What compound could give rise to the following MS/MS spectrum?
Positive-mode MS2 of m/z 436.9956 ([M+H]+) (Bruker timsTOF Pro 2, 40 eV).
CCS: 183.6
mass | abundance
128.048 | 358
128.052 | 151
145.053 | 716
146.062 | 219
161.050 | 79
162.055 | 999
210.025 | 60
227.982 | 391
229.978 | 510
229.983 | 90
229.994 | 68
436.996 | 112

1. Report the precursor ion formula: C18H15BrFN2O3S+
2. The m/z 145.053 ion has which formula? C9H7NO+
3. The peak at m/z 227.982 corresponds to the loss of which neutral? C9H7NO3S
4. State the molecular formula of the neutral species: C18H14BrFN2O3S
5. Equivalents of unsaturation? 12
6. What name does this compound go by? 6-[(5-bromo-8-fluoro-1,2,3,4-tetrahydroisoquinolin-2-yl)sulfonyl]-1,2-dihydroquinolin-2-one
7. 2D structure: O=c1ccc2cc(S(=O)(=O)N3CCc4c(Br)ccc(F)c4C3)ccc2[nH]1
